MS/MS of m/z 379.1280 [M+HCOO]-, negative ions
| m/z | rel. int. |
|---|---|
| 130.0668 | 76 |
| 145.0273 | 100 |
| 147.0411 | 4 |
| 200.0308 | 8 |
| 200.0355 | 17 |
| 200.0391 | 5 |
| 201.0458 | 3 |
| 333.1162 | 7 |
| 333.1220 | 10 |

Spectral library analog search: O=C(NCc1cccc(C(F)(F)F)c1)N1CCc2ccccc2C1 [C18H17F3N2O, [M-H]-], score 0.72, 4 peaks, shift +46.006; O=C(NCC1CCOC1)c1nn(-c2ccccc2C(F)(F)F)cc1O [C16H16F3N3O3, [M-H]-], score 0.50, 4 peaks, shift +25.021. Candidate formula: C18H17F3N2O. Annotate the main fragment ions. 333.1220 C18H16F3N2O-, 147.0411 C7H6F3-, 145.0273 C7H4F3-. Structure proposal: O=C(NCc1ccc(C(F)(F)F)cc1)NC1CCc2ccccc21. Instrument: Bruker timsTOF Pro 2. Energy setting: 40 eV. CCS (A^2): 190.5.
